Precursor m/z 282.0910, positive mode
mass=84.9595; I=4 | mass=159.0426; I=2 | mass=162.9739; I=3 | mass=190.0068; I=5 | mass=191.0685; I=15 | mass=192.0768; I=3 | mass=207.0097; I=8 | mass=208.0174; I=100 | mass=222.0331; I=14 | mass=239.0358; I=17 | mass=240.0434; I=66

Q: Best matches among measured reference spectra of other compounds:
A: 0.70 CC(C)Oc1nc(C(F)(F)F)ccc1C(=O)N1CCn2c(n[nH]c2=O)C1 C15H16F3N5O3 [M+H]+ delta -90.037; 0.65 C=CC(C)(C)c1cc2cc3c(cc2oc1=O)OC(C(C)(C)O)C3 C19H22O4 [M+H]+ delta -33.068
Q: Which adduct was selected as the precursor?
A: [M+H]+
Q: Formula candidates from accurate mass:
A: C12H15N3O3S (+1.1 ppm), C13H8FN7 (+4.3 ppm), C10H20NO4PS (-4.8 ppm); 17 CHNOPSFCl formulas within 5 ppm
Q: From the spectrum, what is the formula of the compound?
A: C12H15N3O3S
Q: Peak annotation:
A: 240.0434 C9H10N3O3S+, 239.0358 C9H9N3O3S+, 208.0174 C8H6N3O2S+
Q: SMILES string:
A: CCC[S+]([O-])c1ccc2nc(NC(=O)OC)[nH]c2c1
Q: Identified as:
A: Ricobendazole
Q: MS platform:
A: Orbitrap ID-X
Q: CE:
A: 30% (normalized)
